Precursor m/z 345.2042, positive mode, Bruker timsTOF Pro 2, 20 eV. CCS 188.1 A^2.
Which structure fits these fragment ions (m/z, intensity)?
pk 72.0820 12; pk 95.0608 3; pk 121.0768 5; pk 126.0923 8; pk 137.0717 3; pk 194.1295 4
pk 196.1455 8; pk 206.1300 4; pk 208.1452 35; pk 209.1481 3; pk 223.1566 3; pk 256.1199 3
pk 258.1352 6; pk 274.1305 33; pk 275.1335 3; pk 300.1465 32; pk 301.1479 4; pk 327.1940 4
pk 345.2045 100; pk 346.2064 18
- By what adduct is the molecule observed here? [M+H]+
- Theoretical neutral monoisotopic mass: 344.1961
- Formula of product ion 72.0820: C4H10N+
- So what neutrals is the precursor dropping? C2H7N (dimethylamine or ethylamine) to 300.1465
- What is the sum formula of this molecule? C17H24N6O2
- What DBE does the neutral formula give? 9
- Give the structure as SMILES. C1CN(CC)C(c2cnn(C)c2)C(CNC(=O)c2ccnnc2C)O1
- Common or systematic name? N-{[(2S,3S)-4-ethyl-3-(1-methyl-1H-pyrazol-4-yl)morpholin-2-yl]methyl}-3-methylpyridazine-4-carboxamide
